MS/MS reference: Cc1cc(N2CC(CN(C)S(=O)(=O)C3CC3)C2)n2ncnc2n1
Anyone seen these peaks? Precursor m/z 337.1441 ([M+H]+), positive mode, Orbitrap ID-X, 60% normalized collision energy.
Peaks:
strong (>30%): 162.0769 [C7H8N5+]
medium (5-30%): 188.0927 [C9H10N5+] 148.0421 [C5H10NO2S+] 41.0384 [C3H5+] 120.0551 161.0817 [C8H9N4+] 44.0492 [C2H6N+] 82.0647 [C5H8N+]
